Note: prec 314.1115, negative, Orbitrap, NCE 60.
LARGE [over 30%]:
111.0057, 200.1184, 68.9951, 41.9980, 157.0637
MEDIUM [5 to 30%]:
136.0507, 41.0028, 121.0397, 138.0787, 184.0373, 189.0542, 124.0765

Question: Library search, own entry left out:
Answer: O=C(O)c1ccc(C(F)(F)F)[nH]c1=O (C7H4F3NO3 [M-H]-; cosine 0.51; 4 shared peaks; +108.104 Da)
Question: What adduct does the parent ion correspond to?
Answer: [M-H]-
Question: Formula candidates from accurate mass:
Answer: C11H23ClFN3O2S (+1.3 ppm), C14H16F3N3O2 (-2.2 ppm), C16H20ClF2NO (-4.4 ppm), C14H22ClN3OS (+5.0 ppm); 21 CHNOPSFCl formulas within 5 ppm
Question: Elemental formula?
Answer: C14H16F3N3O2
Question: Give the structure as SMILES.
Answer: CC(C)CC1=NN(C(=O)c2ccncc2)C(O)(C(F)(F)F)C1
Question: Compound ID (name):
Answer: 3-isobutyl-1-isonicotinoyl-5-(trifluoromethyl)-4,5-dihydro-1H-pyrazol-5-ol
